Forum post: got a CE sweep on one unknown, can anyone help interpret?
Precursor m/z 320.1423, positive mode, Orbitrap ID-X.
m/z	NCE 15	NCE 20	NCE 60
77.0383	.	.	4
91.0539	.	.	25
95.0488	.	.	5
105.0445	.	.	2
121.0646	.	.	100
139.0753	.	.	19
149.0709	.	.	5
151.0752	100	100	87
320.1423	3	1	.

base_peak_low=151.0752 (C9H11O2+); base_peak_high=121.0646 (C8H9O+)
1. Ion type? [M+H]+
2. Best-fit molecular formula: C16H21N3O2S
3. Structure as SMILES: c1ccnc(SCCCNCc2ccc(OC)cc2OC)n1
